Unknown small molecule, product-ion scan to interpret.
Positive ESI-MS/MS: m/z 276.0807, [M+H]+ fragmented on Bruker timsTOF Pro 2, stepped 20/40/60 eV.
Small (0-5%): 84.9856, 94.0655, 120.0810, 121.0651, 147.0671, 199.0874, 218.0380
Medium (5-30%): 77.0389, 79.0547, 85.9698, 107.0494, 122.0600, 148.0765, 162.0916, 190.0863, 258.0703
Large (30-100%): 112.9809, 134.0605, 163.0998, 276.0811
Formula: C13H13N3O2S
Smiles: Cc1ccc2c(c1)OC(C)CN2C(=O)c1cnsn1
